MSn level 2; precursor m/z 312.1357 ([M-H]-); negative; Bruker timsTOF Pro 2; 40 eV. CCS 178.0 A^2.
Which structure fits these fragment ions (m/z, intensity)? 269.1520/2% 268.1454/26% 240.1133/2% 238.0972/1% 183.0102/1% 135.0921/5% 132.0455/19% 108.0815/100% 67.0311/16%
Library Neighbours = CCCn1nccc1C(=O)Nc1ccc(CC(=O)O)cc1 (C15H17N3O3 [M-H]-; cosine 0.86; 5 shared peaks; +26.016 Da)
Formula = C17H19N3O3
Precursor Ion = C17H18N3O3-
Fragments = 268.1454 C16H18N3O-, 132.0455 C8H6NO-, 108.0815 C7H10N-
Groups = carboxylic acid; amide; benzene ring; pyrazole
Smiles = O=C(O)Cc1cccc(NC(=O)c2ccnn2CC2CCC2)c1
